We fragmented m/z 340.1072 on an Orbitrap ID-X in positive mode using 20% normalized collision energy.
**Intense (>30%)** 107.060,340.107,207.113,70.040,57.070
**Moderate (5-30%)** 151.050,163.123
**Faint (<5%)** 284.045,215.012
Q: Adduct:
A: [M+H]+
Q: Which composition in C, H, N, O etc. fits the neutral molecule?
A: C13H17N5O4S
Q: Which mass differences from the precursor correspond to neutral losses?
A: C4H8 (butene) to 284.045
Q: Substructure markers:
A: 57.070 = butyl cation
Q: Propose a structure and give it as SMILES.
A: C(CC)COC(=O)Nc1ccc(S(=O)(=O)Nn2cnnc2)cc1
